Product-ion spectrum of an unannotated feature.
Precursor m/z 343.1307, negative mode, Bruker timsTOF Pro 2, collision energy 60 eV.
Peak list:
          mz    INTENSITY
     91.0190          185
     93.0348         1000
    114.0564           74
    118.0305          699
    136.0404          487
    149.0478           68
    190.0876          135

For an [M-H]- ion, the uncharged species has mass 343.1307 + 1.0073 = 344.1380 Da.
formula_candidates=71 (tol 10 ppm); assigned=C18H20N2O5; error=+2.2 ppm; rdbe=10
Product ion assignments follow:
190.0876 C11H12NO2-, loss of C7H7NO3
149.0478 C8H7NO2-, loss of C10H12NO3
136.0404 C7H6NO2-, loss of C11H13NO3
118.0305 C7H4NO-, loss of C11H15NO4
114.0564 C5H8NO2-, loss of C13H11NO3
93.0348 C6H5O-, loss of C12H14N2O4
91.0190 C6H3O-, loss of C12H16N2O4
Substructure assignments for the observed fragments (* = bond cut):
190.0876 *Oc1ccccc1C(=O)N1CCC(*)C1
114.0564 *N1CCC(C(=O)O)C1
93.0348 *Oc1ccccc1*
91.0190 *Oc1ccccc1*
Correct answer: Cc1noc(C)c1COc1ccccc1C(=O)N1CCC(C(=O)O)C1 with formula C18H20N2O5
